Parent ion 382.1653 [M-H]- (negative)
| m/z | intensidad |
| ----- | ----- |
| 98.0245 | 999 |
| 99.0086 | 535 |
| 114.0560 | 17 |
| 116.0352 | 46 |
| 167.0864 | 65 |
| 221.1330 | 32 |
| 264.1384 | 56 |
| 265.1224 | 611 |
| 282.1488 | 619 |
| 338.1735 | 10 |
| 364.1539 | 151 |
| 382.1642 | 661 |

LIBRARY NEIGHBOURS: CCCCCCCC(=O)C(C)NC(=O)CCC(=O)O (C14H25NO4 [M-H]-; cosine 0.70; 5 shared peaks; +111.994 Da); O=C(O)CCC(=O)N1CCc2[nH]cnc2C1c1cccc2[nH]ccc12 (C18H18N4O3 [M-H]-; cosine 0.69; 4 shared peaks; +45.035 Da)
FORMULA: C22H25NO5
PRECURSOR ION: C22H24NO5-
CLASS: Benzene and substituted derivatives / Biphenyls and derivatives
NAME: Sacubitrilat
SMILES: CC(CC(Cc1ccc(-c2ccccc2)cc1)NC(=O)CCC(=O)O)C(=O)O
INSTRUMENT: Orbitrap ID-X
COLLISION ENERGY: 20% (normalized)
